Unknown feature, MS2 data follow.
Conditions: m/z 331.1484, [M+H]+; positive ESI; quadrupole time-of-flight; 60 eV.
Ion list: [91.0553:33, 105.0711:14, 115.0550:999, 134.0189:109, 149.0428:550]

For [M+H]+ the neutral molecule weighs 331.1484 - 1.0073 = 330.1411.
Considering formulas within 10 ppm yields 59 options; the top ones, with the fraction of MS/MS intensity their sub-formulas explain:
C11H22N8S2 +0.7 ppm, 100%
C13H25F2O5P +1.1 ppm, 100%
C18H22N2O2S +2.8 ppm, 100%
C10H18N8O5 +3.4 ppm, 100%
C20H20F2O2 -6.1 ppm, 100%
Spectrum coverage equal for C18H22N2O2S and C11H22N8S2. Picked C18H22N2O2S, +2.8 ppm, RDBE 9.
Sub-formulas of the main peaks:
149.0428 C9H9S+, loss of C9H14N2O2
134.0189 C8H6S+, loss of C10H17N2O2
115.0550 C9H7+, loss of C9H16N2O2S
91.0553 C7H7+, loss of C11H16N2O2S; benzyl/tropylium
We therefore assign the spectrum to N#CCCN(C(=O)C1SCCc2ccccc21)C1CCOCC1, a compound of formula C18H22N2O2S.
